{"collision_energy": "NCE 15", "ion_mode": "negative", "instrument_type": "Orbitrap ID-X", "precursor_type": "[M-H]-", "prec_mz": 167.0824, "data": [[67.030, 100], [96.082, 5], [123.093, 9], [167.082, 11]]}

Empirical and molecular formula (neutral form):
C8H12N2O2
Interpreted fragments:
123.093 C7H11N2-, 67.030 C3H3N2-
Structure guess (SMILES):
CCC(C)n1nccc1C(=O)O
